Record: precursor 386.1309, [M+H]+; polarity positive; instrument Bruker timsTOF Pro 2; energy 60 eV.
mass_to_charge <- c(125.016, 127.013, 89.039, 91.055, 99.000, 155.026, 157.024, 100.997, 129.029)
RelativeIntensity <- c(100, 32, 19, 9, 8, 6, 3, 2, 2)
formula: C17H24ClN3O3S
diagnostic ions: 125.016 = chlorobenzyl, 91.055 = benzyl/tropylium
groups: methoxy, sulfonamide, benzene ring, pyrazole, aryl chloride
smiles: CCN(CC)S(=O)(=O)c1c(C)nn(Cc2c(Cl)cccc2OC)c1C
